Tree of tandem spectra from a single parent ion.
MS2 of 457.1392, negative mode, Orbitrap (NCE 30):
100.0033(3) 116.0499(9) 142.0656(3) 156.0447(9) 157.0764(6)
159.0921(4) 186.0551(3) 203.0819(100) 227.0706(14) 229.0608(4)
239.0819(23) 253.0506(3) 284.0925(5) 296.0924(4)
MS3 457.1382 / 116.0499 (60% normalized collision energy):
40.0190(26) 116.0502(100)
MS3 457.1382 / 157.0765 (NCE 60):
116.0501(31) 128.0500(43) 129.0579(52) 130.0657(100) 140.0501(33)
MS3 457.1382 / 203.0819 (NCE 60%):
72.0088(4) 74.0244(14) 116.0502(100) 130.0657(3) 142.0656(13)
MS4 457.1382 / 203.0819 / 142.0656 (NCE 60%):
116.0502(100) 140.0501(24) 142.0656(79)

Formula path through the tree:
C26H21N2O6-, minus C18H15NO6 gives C8H6N-
C26H21N2O6-, minus C16H12O6 gives C10H9N2-
C26H21N2O6-, minus C15H10O4 gives C11H11N2O2-, minus CH3NO2 gives C10H8N-
1. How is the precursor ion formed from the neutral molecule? [M-H]-
2. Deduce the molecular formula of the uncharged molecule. C26H22N2O6
3. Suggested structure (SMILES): Cc1coc2cc3oc(=O)c(CC(=O)NC(Cc4c[nH]c5ccccc45)C(=O)O)c(C)c3cc12
4. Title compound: EiM07-29544
